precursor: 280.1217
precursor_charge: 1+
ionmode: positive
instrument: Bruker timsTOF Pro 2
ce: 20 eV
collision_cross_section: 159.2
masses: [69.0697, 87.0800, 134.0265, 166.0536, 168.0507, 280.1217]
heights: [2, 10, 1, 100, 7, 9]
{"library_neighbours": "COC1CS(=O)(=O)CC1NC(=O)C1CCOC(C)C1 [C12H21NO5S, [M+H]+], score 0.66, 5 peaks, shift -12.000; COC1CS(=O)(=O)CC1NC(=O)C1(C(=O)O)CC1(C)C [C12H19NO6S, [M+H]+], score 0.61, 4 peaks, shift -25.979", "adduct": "[M+H]+", "candidate_formulas": "C11H21NO5S (+1.4 ppm), C11H19ClFN3O2 (-2.0 ppm), C13H18N3O2P (+2.7 ppm), C6H16F3N5O4 (-3.6 ppm), C17H14FN3 (-9.9 ppm); 24 CHNOPSFCl formulas within 10 ppm", "formula": "C11H21NO5S", "fragments": "166.0536 C5H12NO3S+; 87.0800 C5H11O+", "groups": "amide; sulfone; alcohol; methoxy", "smiles": "CCC(C)(CO)C(=O)NC1CS(=O)(=O)CC1OC"}
